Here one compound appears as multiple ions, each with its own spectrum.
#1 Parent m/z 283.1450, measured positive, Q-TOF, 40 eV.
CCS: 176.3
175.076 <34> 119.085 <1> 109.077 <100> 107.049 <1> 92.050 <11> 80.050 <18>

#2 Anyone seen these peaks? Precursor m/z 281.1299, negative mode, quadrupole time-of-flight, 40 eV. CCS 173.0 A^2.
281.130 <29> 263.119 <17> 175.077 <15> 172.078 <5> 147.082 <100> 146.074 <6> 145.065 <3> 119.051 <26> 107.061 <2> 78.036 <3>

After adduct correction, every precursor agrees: 282.1377 from 283.1450 as [M+H]+, 282.1372 from 281.1299 as [M-H]-.
{"formula": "C17H18N2O2", "fragments": "from the [M-H]- precursor, 263.119 C17H15N2O-, 175.077 C11H11O2-, 147.082 C10H11O-, 146.074 C10H10O-, 119.051 C8H7O-", "smiles": "c1(O)c(C(=O)NCc2cccnc2)ccc2c1CCCC2"}
